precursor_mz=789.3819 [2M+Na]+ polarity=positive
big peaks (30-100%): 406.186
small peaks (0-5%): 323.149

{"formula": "C20H25N5O3", "instrument": "Bruker timsTOF Pro 2", "collision_energy": "20/40/60 eV combined", "ccs": "279.2"}
